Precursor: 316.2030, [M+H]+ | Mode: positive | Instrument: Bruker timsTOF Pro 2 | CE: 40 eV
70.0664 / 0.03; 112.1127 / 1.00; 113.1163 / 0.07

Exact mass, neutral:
315.1947
Write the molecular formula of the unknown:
C18H25N3O2
Inferred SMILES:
CC1CCN(CC(=O)Nc2cccc(N3CCCC3=O)c2)CC1
Q: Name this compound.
2-(4-methylpiperidin-1-yl)-N-[3-(2-oxopyrrolidin-1-yl)phenyl]acetamide
